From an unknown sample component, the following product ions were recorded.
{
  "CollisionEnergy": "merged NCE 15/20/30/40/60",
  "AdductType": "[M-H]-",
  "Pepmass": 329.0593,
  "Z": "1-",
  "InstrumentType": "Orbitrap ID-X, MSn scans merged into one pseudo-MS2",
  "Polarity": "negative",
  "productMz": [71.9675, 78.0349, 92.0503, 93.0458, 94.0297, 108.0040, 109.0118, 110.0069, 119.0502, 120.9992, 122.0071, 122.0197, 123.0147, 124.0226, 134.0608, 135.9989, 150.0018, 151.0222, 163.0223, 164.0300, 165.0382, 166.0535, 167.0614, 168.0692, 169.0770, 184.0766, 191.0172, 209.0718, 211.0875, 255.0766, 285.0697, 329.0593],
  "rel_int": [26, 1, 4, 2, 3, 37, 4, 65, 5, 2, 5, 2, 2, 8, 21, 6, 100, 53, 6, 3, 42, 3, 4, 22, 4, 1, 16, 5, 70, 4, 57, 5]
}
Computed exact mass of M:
330.0674
Which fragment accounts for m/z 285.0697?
C15H13N2O2S-
What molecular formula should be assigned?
C16H14N2O4S
How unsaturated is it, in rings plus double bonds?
11
Structural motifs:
carboxylic acid, amide, ketone, thioether, benzene ring, pyridine
Tentative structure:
CC(=O)c1ccc(NC(=O)CSc2ncccc2C(=O)O)cc1
Common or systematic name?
2-{[2-(4-acetylanilino)-2-oxoethyl]sulfanyl}nicotinic acid
